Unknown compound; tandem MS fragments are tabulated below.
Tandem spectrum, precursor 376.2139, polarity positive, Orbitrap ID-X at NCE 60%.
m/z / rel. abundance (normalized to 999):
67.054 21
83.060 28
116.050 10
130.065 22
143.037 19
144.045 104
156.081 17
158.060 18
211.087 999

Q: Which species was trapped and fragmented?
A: [M+H]+
Q: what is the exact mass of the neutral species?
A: 375.2059
Q: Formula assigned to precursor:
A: C22H26N5O+
Q: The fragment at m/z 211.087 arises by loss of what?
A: C9H15N3
Q: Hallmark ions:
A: 130.065 = indolylmethyl (quinolinium)
Q: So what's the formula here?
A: C22H25N5O
Q: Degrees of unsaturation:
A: 13
Q: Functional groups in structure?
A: amide; nitrile; benzene ring; indole; piperidine; imidazole
Q: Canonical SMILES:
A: Cc1cncn1C1CCN(C(=O)c2cn(CCCC#N)c3ccccc23)CC1
